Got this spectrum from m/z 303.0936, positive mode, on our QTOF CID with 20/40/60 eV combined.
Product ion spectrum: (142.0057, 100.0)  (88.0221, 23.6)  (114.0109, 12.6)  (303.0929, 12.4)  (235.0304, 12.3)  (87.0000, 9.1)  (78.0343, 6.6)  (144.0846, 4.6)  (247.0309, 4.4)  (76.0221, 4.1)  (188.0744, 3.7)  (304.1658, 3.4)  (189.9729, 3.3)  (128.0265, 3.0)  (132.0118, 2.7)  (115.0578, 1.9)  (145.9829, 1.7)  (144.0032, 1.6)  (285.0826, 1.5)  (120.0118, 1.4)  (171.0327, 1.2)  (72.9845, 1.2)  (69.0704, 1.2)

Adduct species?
[M+H]+
Best-fit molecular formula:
C13H19ClN2O2S
Write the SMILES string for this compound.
Cn1cc(Cl)cc1C(=O)N1CCS(=O)C(C)(C)CC1
Which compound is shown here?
4-(4-chloro-1-methyl-1H-pyrrole-2-carbonyl)-7,7-dimethyl-1lambda4,4-thiazepan-1-one
